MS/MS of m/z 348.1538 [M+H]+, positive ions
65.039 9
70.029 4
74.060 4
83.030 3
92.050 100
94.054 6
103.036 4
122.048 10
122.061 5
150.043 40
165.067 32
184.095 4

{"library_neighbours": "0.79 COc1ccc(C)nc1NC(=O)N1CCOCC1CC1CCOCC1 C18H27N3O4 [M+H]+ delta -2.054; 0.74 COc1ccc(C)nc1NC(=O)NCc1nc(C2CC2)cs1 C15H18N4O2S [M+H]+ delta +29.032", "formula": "C15H20F3N3O3", "groups": "methoxy; urea; pyridine; morpholine; trifluoromethyl", "smiles": "CCC1(C(F)(F)F)CN(C(=O)Nc2nc(C)ccc2OC)CCO1", "name": "2-ethyl-N-(3-methoxy-6-methylpyridin-2-yl)-2-(trifluoromethyl)morpholine-4-carboxamide", "instrument": "Bruker timsTOF Pro 2", "collision_energy": "60 eV", "ccs": "173.4"}
